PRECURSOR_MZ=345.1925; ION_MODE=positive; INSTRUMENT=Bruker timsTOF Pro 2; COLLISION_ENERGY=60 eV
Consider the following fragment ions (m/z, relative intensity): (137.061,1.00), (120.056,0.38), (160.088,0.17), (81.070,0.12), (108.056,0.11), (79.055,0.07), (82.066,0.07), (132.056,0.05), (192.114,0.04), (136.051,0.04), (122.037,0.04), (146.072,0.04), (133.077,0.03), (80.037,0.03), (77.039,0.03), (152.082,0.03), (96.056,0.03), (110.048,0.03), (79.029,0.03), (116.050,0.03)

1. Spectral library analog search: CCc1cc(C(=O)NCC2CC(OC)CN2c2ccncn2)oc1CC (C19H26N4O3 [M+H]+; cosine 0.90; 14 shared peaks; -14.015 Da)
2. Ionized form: [M+H]+
3. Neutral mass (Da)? 344.1848
4. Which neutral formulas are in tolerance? C18H24N4O3 (+1.1 ppm), C14H29FO8 (+1.7 ppm), C16H21FN8 (-6.1 ppm), C13H30FN2O5P (-7.0 ppm), C14H30ClFN2O4 (-7.5 ppm); 43 CHNOPSFCl formulas within 10 ppm
5. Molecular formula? C18H24N4O3
6. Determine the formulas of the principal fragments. 160.088 C9H10N3+; 137.061 C8H9O2+; 132.056 C7H6N3+; 120.056 C6H6N3+; 108.056 C5H6N3+; 82.066 C5H8N+; 81.070 C6H9+; 79.055 C6H7+
7. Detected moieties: amide; methoxy; pyrrolidine; furan; pyrimidine
8. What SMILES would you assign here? c1(C)cc(C(=O)NCC2CC(OC)CN2c2ccncn2)oc1CC
